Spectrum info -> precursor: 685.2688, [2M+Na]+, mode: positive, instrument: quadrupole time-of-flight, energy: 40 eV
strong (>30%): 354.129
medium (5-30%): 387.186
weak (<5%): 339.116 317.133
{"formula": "C16H20F3NO3"}
